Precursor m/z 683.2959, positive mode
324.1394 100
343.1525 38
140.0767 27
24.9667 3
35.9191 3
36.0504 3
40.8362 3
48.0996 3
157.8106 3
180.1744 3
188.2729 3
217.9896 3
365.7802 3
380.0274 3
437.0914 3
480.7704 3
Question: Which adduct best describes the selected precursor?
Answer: [2M+H]+
Question: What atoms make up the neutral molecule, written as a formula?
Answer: C17H21F2NO4
Question: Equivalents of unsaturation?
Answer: 7
Question: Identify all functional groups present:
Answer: carboxylic acid; amide; benzene ring; aryl fluoride
Question: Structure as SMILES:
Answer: c1ccc(F)c(F)c1CCC(=O)NCC(C(=O)O)C1CCOCC1
Question: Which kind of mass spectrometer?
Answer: Bruker timsTOF Pro 2
Question: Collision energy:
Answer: 40 eV
Question: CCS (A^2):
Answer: 238.7
